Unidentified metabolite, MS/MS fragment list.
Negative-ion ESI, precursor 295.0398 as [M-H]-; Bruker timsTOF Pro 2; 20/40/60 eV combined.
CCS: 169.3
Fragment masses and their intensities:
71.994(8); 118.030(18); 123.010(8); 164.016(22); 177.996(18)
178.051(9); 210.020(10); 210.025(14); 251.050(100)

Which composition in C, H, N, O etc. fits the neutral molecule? C12H12N2O5S
What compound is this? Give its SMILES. c1cc(C(=O)NCc2nc(C(=O)O)cs2)oc1COC
